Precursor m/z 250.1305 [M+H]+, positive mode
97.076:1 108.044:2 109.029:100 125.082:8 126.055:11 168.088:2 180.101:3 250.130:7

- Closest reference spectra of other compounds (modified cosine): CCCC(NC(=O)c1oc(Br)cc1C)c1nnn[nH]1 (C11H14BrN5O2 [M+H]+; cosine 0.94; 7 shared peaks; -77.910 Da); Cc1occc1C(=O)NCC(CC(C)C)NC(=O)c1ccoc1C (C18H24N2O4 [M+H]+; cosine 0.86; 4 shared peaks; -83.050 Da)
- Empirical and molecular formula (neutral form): C11H15N5O2
- Precursor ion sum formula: C11H16N5O2+
- Annotated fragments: 126.055 C6H8NO2+, 125.082 C5H9N4+, 109.029 C6H5O2+
- Which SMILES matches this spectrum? CCCC(NC(=O)c1occc1C)c1nnn[nH]1
- Identified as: 3-methyl-N-[1-(1H-1,2,3,4-tetrazol-5-yl)butyl]furan-2-carboxamide
- Instrument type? Bruker timsTOF Pro 2
- Collision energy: 20 eV
- Collision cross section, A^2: 155.7
